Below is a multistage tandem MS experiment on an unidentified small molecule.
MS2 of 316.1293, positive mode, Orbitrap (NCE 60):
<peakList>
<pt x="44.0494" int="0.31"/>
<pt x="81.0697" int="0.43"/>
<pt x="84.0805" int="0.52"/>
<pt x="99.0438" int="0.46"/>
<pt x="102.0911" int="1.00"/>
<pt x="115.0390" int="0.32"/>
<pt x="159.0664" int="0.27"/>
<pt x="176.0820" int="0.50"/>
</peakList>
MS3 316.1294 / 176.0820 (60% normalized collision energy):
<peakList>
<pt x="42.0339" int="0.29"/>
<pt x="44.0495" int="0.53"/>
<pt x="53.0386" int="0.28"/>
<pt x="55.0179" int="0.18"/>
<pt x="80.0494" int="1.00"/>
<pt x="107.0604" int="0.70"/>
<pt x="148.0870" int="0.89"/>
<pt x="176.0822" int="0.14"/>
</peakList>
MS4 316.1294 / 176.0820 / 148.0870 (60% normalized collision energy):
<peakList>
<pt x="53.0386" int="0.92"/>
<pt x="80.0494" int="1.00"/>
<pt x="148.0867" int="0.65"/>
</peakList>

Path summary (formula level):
C16H18N3O4+, minus C7H8O3 gives C9H10N3O+, minus CO gives C8H10N3+
adduct: [M+H-H2O]+
formula: C16H19N3O5
smiles: C1=CC(OC)=Cc2c(nc3n(c2=O)C(C)C(=O)NC3(O)C(C)C)O1
